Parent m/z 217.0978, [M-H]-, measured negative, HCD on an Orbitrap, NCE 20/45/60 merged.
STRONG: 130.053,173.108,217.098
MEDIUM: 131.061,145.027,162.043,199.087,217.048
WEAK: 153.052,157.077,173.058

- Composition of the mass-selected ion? C12H13N2O2-
- What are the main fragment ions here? 173.108 C11H13N2-, 131.061 C8H7N2-, 130.053 C8H6N2-
- Looking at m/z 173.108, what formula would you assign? C11H13N2-
- What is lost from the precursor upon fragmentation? CO2 (carbon dioxide) to 173.108
- Which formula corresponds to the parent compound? C12H14N2O2
- IHD? 7
- Moieties: carboxylic acid, benzene ring, imidazole
- Assigned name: 3-(1H-1,3-benzodiazol-2-yl)-2,2-dimethylpropanoic acid
- What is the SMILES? CC(C)(Cc1nc2ccccc2[nH]1)C(=O)O
